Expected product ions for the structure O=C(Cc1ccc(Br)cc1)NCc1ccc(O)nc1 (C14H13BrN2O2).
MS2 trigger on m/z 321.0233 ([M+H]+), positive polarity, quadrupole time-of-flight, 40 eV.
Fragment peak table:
80.050	15 [C5H6N+],
96.045	2 [C5H6NO+],
108.045	100 [C6H6NO+],
123.056	3 [C6H7N2O+],
125.071	4 [C6H9N2O+],
168.965	67 [C7H6Br+],
213.986	3 [C8H9BrNO+],
303.015	2 [C14H12BrN2O+],
321.023	10 [C14H14BrN2O2+]
Collision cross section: 164.7
